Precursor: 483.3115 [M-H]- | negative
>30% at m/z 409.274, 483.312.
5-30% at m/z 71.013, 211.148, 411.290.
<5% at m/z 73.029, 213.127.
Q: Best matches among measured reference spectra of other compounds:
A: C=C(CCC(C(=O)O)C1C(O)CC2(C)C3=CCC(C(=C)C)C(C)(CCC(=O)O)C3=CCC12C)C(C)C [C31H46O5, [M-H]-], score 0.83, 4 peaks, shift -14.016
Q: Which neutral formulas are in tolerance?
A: C30H44O5 (-0.2 ppm), C27H45FO6 (-2.6 ppm), C18H42ClFN10O2 (+4.7 ppm); 42 CHNOPSFCl formulas within 5 ppm
Q: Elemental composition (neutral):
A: C30H44O5
Q: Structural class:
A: Lipids and lipid-like molecules > Prenol lipids
Q: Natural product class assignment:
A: Terpenoids; Triterpenoids; Lanostane, Tirucallane and Euphane triterpenoids
Q: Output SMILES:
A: C=C(C)C1CC=C2C(=CCC3(C)C(C(CCC=C(C)C)C(=O)O)C(O)CC23C)C1(C)CCC(=O)O
Q: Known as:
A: Poricoic acid B
Q: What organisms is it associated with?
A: Wolfiporia extensa
Q: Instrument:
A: Orbitrap ID-X, MSn scans merged into one pseudo-MS2
Q: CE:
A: merged NCE 20/40/45/60
